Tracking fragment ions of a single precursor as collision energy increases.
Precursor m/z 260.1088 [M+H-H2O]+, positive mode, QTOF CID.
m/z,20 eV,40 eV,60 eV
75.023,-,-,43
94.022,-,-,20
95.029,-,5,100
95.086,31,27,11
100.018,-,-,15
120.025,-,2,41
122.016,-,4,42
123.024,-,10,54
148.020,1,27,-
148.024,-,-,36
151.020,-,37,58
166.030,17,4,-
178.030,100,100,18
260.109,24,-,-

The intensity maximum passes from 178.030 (C9H5FNO2+) at low energy to 95.029 (C6H4F+) at high energy.
FORMULA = C15H16FNO3
SMILES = c1cc2c(cc1F)C(=O)N(CC1(O)CCCCC1)C2=O
